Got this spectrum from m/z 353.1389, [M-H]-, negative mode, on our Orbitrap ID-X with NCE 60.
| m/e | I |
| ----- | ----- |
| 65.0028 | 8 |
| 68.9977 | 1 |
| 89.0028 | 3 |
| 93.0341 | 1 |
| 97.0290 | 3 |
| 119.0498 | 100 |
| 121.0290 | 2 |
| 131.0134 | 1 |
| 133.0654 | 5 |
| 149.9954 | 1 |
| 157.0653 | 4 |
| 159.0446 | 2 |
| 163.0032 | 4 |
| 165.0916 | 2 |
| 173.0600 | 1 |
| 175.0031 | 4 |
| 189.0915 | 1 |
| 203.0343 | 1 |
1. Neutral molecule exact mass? 354.1467
2. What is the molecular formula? C21H22O5
3. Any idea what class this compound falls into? Flavonoids / Flavans
4. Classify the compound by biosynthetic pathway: Shikimates and Phenylpropanoids / Flavonoids
5. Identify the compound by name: Isoxanthohumol(Sophora)
6. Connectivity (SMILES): c1cc(C2CC(=O)c3c(OC)cc(O)c(CC=C(C)C)c3O2)ccc1O
7. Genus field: Humulus
